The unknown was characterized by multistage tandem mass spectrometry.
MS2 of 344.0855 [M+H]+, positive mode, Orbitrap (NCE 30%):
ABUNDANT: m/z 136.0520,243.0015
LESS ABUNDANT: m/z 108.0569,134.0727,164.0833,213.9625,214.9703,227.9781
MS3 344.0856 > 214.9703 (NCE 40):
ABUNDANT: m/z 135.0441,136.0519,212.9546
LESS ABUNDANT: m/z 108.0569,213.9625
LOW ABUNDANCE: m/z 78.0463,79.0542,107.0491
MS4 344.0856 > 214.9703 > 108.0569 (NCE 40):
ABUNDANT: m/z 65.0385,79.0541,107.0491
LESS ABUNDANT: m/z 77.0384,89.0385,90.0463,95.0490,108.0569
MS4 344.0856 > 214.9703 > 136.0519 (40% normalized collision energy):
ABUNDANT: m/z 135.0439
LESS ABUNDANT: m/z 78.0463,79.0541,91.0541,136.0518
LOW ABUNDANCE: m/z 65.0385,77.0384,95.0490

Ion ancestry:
C15H23BrNO3+ -(C7H15NO)-> C8H8BrO2+
- Top-ranked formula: C15H22BrNO3
- Proposed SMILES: CCOc1c(CNCC2CCCO2)cc(Br)cc1OC
